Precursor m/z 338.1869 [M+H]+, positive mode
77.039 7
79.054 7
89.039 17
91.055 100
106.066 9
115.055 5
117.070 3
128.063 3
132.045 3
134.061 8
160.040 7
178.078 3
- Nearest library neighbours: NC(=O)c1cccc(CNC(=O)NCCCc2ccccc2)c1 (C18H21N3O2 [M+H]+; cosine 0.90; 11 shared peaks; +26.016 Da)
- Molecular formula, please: C20H23N3O2
- Write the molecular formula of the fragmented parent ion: C20H24N3O2+
- Anything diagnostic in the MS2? 91.055 = benzyl/tropylium; 77.039 = phenyl
- Unsaturation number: 11
- Which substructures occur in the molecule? amide; urea; benzene ring
- Give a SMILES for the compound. N(CC1(c2ccccc2)CCC1)C(=O)NCc1cccc(C(N)=O)c1
- Which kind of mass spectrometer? Bruker timsTOF Pro 2
- Collision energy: 60 eV
- Collision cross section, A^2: 175.9
